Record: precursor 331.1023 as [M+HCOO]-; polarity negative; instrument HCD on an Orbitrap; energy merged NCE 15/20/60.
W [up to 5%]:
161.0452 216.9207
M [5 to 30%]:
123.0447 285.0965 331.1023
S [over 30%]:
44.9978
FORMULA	C13H18O7
FRAGMENTS	285.0965 C13H17O7-; 161.0452 C6H9O5-; 123.0447 C7H7O2-; 44.9978 CHO2-
SMILES	OCc1ccc(OC2OC(CO)C(O)C(O)C2O)cc1
NAME	Gastrodin
REPORTED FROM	Gastrodia elata, Gymnadenia conopsea, Anoectochilus formosanus, Anoectochilus koshunensis
